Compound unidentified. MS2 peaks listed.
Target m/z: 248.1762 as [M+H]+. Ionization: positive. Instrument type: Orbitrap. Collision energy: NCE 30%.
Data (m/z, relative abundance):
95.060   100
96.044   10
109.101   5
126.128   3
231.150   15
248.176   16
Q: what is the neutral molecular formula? C14H21N3O. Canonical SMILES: CC(N)C1CCC(C(=O)Nc2ccncc2)CC1. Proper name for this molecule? trans-4-[(1R)-1-aminoethyl]-N-pyridin-4-ylcyclohexane-1-carboxamide.
